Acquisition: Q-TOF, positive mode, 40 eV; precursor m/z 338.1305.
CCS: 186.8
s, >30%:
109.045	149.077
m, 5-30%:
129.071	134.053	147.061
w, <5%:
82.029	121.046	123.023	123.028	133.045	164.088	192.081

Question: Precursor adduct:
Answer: [M+H]+
Question: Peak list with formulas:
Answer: 149.077 C10H10F+, 147.061 C10H8F+, 134.053 C9H7F+, 109.045 C7H6F+
Question: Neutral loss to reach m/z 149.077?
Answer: C9H7N3O2
Question: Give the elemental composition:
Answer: C19H16FN3O2
Question: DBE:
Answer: 13
Question: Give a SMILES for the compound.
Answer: O=C(C(=O)Nc1cccc(C#N)c1)N1CCC(c2cccc(F)c2)C1
